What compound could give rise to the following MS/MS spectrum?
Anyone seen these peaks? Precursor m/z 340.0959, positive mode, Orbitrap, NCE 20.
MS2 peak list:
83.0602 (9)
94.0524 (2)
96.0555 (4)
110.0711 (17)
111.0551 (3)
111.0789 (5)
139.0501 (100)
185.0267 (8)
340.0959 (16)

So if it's [M+H]+, the molecule itself is 340.0959 - 1.0073 = 339.0886 Da.
Accurate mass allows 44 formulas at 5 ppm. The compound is C14H17N3O5S (-0.8 ppm, 8 rings plus double bonds).
Fragment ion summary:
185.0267 C8H9O3S+, loss of C6H9N3O2
139.0501 C6H7N2O2+, loss of C8H11NO3S
111.0789 C5H9N3+, loss of C9H9O5S
110.0711 C5H8N3+, loss of C9H10O5S
96.0555 C4H6N3+, loss of C10H12O5S
83.0602 C4H7N2+, loss of C10H11NO5S
Parts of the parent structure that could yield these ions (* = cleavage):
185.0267 *S(=O)(=O)c1ccc(OCC)cc1
139.0501 *C(C(=O)O)c1cnn(C)c1
111.0789 *NC(*)c1cnn(C)c1
110.0711 *NC(*)c1cnn(C)c1
Everything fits CCOc1ccc(S(=O)(=O)NC(C(=O)O)c2cnn(C)c2)cc1, a C14H17N3O5S molecule.
